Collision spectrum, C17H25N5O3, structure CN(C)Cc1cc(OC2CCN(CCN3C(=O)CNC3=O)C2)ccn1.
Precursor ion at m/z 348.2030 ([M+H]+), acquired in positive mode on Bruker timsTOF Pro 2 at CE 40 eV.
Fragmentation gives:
{"mzs": [70.066, 96.081, 99.056, 127.051, 153.103, 196.108],
 "intensities": [10, 3, 46, 100, 10, 24],
 "assignment": ["C4H8N+", "C6H10N+", "C4H7N2O+", "C5H7N2O2+", "C8H13N2O+", "C9H14N3O2+"]}
Collision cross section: 183.4
